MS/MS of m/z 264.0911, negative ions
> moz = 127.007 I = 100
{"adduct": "[M-H]-", "neutral_mass": "265.0982", "formula": "C13H16ClN3O", "fragments": "127.007 C5H4ClN2-", "smiles": "O=C(Nc1cncc(Cl)c1)NC12CCC(CC1)C2", "name": "3-{bicyclo[2.2.1]heptan-1-yl}-1-(5-chloropyridin-3-yl)urea", "instrument": "Bruker timsTOF Pro 2", "collision_energy": "40 eV", "ccs": "173.9"}
